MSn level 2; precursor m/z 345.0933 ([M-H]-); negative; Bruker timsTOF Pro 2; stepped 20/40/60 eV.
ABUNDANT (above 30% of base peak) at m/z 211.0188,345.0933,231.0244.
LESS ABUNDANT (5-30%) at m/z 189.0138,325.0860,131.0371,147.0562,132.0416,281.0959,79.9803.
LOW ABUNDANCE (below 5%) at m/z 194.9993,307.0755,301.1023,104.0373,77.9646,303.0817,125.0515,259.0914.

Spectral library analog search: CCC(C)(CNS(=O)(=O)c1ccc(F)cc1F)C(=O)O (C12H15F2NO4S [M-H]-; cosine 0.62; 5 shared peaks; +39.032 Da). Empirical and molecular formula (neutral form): C14H19FN2O5S. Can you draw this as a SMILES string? CC(=O)Nc1cc(S(=O)(=O)NC(C)(C)CCC(=O)O)ccc1F. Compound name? 4-(3-acetamido-4-fluorobenzenesulfonamido)-4-methylpentanoic acid.
